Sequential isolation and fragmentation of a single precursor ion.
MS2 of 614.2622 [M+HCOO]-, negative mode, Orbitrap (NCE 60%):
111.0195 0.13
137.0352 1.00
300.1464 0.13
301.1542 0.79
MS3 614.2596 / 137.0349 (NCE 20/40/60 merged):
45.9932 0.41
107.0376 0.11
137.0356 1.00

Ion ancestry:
C33H36N5O7-, minus C27H31N3O5 gives C6H5N2O2-
Assigned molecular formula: C32H35N5O5. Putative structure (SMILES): C(=O)(NCC1(c2ccc(OC)cc2)CCCCC1)C(Cc1c[nH]c2ccccc12)NC(=O)Nc1ccc([N+](=O)[O-])cc1. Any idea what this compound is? ML-18.
